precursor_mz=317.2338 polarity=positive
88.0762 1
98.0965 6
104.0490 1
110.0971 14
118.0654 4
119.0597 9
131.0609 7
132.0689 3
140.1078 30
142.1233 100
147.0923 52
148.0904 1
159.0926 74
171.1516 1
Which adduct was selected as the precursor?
[M+H]+
Possible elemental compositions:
C18H28N4O (+0.7 ppm), C17H32O5 (+4.9 ppm), C17H33ClN2O (-5.1 ppm), C11H25FN10 (+5.5 ppm), C15H32N4OS (-10.0 ppm); 11 CHNOPSFCl formulas within 10 ppm
Based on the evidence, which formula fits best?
C18H28N4O
Major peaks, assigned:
159.0926 C10H11N2+; 147.0923 C9H11N2+; 142.1233 C8H16NO+
Translate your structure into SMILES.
CCn1c(CNCC2CCN(CCO)CC2)nc2ccccc21
Instrument:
Bruker timsTOF Pro 2
CE:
40 eV
CCS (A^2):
174.2
